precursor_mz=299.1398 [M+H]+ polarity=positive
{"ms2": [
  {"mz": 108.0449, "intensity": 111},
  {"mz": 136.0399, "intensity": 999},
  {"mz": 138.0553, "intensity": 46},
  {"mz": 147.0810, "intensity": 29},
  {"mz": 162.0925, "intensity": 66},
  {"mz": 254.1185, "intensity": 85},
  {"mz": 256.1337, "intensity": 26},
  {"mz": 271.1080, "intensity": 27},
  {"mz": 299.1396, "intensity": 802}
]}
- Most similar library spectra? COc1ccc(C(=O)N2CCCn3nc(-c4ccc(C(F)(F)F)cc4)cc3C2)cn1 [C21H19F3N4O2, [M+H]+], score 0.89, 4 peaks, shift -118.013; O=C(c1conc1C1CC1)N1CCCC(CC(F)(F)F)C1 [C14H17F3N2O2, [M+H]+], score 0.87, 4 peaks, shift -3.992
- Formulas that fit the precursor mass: C17H18N2O3 (+2.6 ppm), C12H24FO5P (-6.8 ppm), C13H24ClFO4 (-7.4 ppm); 33 CHNOPSFCl formulas within 10 ppm
- Formula: C17H18N2O3
- Identify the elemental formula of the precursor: C17H19N2O3+
- Product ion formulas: 162.0925 C10H12NO+; 138.0553 C7H8NO2+; 136.0399 C7H6NO2+; 108.0449 C6H6NO+
- Write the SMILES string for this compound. c1cc2c(cc1OC)CN(C(=O)c1ncoc1C1CC1)CC2
- Instrument: Bruker timsTOF Pro 2
- Energy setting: 20 eV
